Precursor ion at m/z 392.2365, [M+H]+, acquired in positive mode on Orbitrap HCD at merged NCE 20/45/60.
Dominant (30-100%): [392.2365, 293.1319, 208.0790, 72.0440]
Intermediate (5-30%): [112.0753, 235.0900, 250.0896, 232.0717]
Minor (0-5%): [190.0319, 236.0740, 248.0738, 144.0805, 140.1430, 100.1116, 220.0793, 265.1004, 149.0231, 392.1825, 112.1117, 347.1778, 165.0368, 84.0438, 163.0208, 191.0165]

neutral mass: 391.2293
precursor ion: C21H34N3O2S+
fragments: 293.1319 C15H21N2O2S+; 208.0790 C11H14NOS+; 72.0440 C3H6NO+
formula: C21H33N3O2S
rdbe: 7
groups: amide; tertiary amine; piperidine; thiophene
smiles: CC1CCN(CCCNC(=O)C2CCc3sc(C(=O)N(C)C)cc3C2)CC1
name: N2,N2-DIMETHYL-N5-[3-(4-METHYLPIPERIDIN-1-YL)PROPYL]-4,5,6,7-TETRAHYDRO-1-BENZOTHIOPHENE-2,5-DICARBOXAMIDE
